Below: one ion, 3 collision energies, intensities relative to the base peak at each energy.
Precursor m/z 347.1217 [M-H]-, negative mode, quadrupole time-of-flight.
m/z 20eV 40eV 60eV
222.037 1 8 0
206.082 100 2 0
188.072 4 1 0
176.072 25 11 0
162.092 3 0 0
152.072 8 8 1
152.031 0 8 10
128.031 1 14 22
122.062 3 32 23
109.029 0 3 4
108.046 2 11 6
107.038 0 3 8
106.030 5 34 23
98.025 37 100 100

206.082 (C11H12NO3-) dominates at low energy and 98.025 (C4H4NO2-) at high energy.
Question: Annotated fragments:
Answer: 206.082 C11H12NO3-, 176.072 C10H10NO2-, 152.031 C8H4F2N-, 128.031 C6H4F2N-, 106.030 C6H4NO-, 98.025 C4H4NO2-
Question: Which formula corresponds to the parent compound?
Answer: C18H18F2N2O3
Question: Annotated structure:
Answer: c1cc(N2CC(C(=O)NC(C#C)C3CCCO3)CC2=O)cc(F)c1F
